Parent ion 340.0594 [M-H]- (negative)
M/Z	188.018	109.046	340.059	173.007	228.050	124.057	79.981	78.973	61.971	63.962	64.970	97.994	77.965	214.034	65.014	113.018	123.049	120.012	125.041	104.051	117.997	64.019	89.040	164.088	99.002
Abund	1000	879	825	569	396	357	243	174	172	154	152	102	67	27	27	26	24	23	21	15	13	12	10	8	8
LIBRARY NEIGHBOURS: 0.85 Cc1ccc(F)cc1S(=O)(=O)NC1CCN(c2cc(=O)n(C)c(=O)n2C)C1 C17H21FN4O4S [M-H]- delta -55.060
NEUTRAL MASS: 341.0668
FORMULA: C14H16FN3O2S2
SMILES: Cc1cc(S(=O)(=O)NC2CCN(c3nccs3)C2)ccc1F
INSTRUMENT: Orbitrap ID-X, MSn scans merged into one pseudo-MS2
COLLISION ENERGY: stepped or merged NCE 20/40/45/60
